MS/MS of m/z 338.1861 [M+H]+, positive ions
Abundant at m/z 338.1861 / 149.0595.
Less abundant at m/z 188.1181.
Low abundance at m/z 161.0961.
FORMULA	C20H23N3O2
FRAGMENTS	188.1181 C11H14N3+; 161.0961 C11H13O+; 149.0595 C9H9O2+
GROUPS	tertiary amine; benzene ring; pyridine; pyrrolidine
SMILES	c1cccnc1N1CC2CCN(Cc3ccc4c(c3)OCCO4)C2C1
INSTRUMENT	Orbitrap ID-X
COLLISION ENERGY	NCE 20%
